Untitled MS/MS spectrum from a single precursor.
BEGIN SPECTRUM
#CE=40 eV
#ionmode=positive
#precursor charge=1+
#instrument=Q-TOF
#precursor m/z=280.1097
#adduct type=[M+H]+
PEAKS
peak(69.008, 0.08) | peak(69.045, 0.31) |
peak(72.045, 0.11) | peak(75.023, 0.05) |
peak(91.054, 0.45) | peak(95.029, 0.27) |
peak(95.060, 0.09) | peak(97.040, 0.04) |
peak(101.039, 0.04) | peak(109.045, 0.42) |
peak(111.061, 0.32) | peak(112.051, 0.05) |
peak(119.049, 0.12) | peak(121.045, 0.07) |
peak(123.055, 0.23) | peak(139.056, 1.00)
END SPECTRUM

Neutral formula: C13H14FN3O3. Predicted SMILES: Fc1ccccc1OC(C)C(=O)Nc1nonc1CC.
